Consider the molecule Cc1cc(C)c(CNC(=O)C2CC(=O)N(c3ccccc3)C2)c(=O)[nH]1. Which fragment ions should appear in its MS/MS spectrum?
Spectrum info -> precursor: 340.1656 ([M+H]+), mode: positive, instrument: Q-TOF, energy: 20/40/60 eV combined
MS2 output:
major [> 30 %]: 136.076 [C8H10NO+]
moderate [5–30 %]: 108.081 [C7H10N+], 93.058 [C6H7N+], 340.166 [C19H22N3O3+], 124.076 [C7H10NO+]
minor [≤ 5 %]: 106.065 [C7H8N+]
CCS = 176.6
